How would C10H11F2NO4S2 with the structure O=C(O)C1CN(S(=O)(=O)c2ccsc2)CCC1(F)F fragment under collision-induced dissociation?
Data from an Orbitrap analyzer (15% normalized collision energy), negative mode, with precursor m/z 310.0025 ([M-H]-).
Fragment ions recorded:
strong (>30%): 246.0058 266.0121
medium (5-30%): 225.9997 310.0021
weak (<5%): 62.9883
